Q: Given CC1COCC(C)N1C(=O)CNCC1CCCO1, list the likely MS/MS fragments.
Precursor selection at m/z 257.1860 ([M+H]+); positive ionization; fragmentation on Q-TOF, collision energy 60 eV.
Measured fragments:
67.0543 [17] [C5H7+] 68.0495 [19] [C4H6N+] 70.0654 [100] [C4H8N+] 77.0382 [9] 80.0498 [25] [C5H6N+] 81.0574 [13] [C5H7N+] 83.0493 [16] [C5H7O+] 84.0801 [10] [C5H10N+] 85.0649 [14] [C5H9O+] 94.0650 [13] [C6H8N+] 96.0812 [19] [C6H10N+] 114.0922 [14] [C6H12NO+]
